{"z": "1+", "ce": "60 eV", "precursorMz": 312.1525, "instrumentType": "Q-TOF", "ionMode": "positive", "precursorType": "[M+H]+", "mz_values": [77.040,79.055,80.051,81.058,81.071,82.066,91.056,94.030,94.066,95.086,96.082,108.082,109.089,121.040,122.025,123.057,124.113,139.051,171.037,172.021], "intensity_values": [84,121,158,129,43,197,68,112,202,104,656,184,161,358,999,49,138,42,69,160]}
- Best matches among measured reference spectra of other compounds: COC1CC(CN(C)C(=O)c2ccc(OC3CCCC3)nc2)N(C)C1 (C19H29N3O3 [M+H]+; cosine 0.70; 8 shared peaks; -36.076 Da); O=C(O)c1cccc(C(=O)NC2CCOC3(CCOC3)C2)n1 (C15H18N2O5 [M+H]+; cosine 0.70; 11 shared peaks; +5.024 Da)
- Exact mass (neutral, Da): 311.1445
- Possible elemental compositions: C16H23FNO2P (+0.6 ppm), C10H25N5O2S2 (+0.8 ppm), C15H19F2N3O2 (+2.2 ppm), C13H24F2NO3P (-3.1 ppm), C10H19F6N3O (+6.4 ppm); 26 CHNOPSFCl formulas within 10 ppm
- Assigned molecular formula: C15H19F2N3O2
- Any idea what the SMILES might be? c1(OC(F)F)ccc(C(=O)NC2(C)CN3CCC2CC3)cn1
